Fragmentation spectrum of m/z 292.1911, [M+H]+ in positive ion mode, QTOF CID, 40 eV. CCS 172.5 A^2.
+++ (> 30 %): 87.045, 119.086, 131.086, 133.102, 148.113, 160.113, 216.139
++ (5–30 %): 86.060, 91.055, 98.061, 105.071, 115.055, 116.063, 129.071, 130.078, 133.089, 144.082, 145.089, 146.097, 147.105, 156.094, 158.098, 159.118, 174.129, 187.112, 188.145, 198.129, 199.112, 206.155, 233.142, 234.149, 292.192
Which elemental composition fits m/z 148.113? C10H14N+. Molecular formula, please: C17H25NO3. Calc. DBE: 6. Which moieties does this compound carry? carboxylic acid; tertiary amine; benzene ring; morpholine. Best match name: 4-[2-(2,5-dimethylphenyl)-5-methylmorpholin-4-yl]butanoic acid. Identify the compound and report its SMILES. Cc1ccc(C)c(C2CN(CCCC(=O)O)C(C)CO2)c1.
